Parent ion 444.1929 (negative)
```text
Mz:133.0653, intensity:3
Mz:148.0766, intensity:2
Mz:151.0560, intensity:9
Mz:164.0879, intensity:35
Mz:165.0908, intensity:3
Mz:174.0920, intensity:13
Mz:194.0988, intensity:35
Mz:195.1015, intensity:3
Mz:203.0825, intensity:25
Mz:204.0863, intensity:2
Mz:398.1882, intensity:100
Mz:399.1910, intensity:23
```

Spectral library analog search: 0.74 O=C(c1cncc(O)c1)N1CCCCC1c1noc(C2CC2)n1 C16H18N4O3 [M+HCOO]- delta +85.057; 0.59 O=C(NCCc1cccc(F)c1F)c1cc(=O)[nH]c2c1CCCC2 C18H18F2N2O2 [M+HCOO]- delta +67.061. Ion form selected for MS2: [M+HCOO]-. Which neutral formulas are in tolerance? C25H25N3O2 (+0.1 ppm), C22H26FN3O3 (-2.8 ppm), C22H29N3O2S (-8.4 ppm); 76 CHNOPSFCl formulas within 10 ppm. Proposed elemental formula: C22H26FN3O3. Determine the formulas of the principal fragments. 398.1882 C22H25FN3O3-; 203.0825 C11H11N2O2-; 194.0988 C11H13FNO-; 174.0920 C11H12NO-; 164.0879 C10H11FN-; 151.0560 C9H8FO-; 133.0653 C9H9O-. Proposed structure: Cc1cc(C2CN(C(=O)NCc3ccnc(OCC4CC4)c3)CCO2)ccc1F. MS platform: Bruker timsTOF Pro 2. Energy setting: 20/40/60 eV combined. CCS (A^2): 211.4.
